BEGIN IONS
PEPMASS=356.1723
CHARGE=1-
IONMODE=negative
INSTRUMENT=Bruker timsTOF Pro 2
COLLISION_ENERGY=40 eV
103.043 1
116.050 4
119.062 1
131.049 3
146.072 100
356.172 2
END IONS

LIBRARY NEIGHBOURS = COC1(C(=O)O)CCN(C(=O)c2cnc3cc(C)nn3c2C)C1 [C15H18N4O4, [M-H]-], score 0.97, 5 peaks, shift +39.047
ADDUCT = [M-H]-
FORMULA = C18H23N5O3
PRECURSOR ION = C18H22N5O3-
RDBE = 10
GROUPS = amide, lactam, pyrazole, pyrimidine
SMILES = n1c(C)cc2ncc(C(=O)NC3CCC(=O)NC3C3CCCO3)c(C)n12
